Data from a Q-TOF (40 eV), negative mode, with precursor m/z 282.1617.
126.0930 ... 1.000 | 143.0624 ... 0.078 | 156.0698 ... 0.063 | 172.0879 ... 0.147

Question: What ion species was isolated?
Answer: [M-H]-
Question: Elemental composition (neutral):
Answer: C17H21N3O
Question: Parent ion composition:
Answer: C17H20N3O-
Question: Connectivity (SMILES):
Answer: O=C(CC1CCCC1)NCc1ncc(-c2ccccc2)[nH]1
